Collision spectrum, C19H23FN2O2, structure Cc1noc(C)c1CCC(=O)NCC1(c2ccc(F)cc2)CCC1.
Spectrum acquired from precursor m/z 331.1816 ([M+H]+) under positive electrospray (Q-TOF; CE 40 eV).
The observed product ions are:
109.0455 100 C7H6F+
110.0606 20 C6H8NO+
135.0611 6 C9H8F+
152.0815 10
163.0922 4 C11H12F+
169.0980 2 C8H13N2O2+
CCS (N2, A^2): 168.6
